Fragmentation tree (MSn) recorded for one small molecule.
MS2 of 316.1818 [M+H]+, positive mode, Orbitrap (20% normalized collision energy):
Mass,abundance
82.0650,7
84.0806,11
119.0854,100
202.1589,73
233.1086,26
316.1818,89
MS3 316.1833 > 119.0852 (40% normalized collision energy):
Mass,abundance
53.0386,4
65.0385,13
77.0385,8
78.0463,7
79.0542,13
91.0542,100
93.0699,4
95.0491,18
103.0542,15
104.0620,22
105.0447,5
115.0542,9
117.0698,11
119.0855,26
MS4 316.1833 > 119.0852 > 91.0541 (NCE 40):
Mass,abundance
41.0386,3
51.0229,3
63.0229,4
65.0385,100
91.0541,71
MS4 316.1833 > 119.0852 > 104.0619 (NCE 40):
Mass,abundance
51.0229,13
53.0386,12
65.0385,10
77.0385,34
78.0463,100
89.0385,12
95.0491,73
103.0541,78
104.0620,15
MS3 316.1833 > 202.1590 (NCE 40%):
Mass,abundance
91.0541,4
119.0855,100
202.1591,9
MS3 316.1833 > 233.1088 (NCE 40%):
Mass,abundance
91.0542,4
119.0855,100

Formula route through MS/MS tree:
C18H23FN3O+ -(C9H12FN3O)-> C9H11+ -(C2H4)-> C7H7+
C18H23FN3O+ -(C9H12FN3O)-> C9H11+ -(CH3)-> C8H8+
C18H23FN3O+ -(C4H3FN2O)-> C14H20N+
1. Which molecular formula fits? C18H22FN3O
2. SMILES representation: Cc1ccc(C)c(CN2CCC(Oc3ncc(F)cn3)CC2)c1
